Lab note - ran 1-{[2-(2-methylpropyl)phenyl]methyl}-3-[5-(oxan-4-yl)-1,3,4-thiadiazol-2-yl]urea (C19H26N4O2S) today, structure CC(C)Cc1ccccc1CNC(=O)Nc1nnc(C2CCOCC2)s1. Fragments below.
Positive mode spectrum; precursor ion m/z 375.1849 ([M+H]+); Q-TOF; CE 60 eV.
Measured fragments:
75.0019:44 / 77.0391:8 / 79.0549:6 / 82.0656:5 / 92.0499:5 / 100.0219:6 / 102.0123:5 / 103.0547:6 / 105.0705:86 / 126.0378:7 / 128.0281:8 / 140.0281:11 / 141.0359:7 / 142.0437:6 / 152.0285:8 / 153.0363:5 / 156.0598:13 / 166.0445:6 / 168.0601:27 / 186.0705:100
Collision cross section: 195.2
